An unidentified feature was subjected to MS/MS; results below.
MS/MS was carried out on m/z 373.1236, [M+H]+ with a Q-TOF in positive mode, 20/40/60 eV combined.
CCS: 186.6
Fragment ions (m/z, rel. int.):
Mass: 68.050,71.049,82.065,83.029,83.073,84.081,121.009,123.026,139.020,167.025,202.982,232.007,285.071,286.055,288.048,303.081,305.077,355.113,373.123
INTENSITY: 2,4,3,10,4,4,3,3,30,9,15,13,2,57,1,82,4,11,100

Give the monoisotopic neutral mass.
372.1155
Identify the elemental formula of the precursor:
C16H22FN2O5S+
MS2 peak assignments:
303.081 C12H16FN2O4S+; 286.055 C12H13FNO4S+; 139.020 C7H4FO2+
Peak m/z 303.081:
C12H16FN2O4S+
Which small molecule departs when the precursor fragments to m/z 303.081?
C4H6O
Diagnostic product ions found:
84.081 = tetrahydropyridinium (piperidine type)
Predicted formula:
C16H21FN2O5S
Degree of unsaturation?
7
Functional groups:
carboxylic acid; amide; sulfonamide; benzene ring; piperidine; aryl fluoride
Please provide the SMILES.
C1C(NC(=O)C(C)C)CCCN1S(=O)(=O)c1ccc(C(=O)O)c(F)c1
